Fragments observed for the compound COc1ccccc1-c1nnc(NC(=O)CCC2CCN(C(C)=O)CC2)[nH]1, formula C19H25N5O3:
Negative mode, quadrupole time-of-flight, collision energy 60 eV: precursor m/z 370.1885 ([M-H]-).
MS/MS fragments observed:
strong (>30%): 174.055
medium (5-30%): 118.029 189.078 [C9H9N4O-]
weak (<5%): 201.042 [C9H5N4O2-] 145.041 [C8H5N2O-]
